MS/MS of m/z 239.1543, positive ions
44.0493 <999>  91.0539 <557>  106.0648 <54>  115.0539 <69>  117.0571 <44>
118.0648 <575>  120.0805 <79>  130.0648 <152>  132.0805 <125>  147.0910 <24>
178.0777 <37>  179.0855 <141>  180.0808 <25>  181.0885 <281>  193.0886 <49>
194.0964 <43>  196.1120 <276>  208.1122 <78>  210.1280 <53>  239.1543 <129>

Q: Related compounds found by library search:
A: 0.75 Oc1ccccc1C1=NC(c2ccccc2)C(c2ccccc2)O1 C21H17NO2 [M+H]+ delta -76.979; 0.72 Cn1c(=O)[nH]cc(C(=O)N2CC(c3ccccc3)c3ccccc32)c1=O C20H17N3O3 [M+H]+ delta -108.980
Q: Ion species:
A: [M+H]+
Q: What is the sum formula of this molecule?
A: C16H18N2
Q: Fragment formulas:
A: 196.1120 C14H14N+, 181.0885 C13H11N+, 118.0648 C8H8N+, 91.0539 C7H7+, 44.0493 C2H6N+
Q: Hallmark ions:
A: 91.0539 = benzyl/tropylium
Q: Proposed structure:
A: CN1Cc2c(N)cccc2C(c2ccccc2)C1
Q: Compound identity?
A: Nomifensine
Q: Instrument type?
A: Orbitrap ID-X
Q: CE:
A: NCE 45%
